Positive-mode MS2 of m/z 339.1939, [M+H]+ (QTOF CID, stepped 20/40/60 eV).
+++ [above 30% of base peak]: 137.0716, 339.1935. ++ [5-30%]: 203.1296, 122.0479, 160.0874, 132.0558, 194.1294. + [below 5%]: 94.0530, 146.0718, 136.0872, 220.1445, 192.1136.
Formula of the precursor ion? C18H23N6O+
Proposed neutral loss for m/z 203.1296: C7H8N2O
State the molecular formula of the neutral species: C18H22N6O
Can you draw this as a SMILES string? CC(C)c1cc(C(=O)N2CCCN(c3ncccc3C#N)CC2)n[nH]1
Any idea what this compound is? 2-{4-[5-(propan-2-yl)-1H-pyrazole-3-carbonyl]-1,4-diazepan-1-yl}pyridine-3-carbonitrile
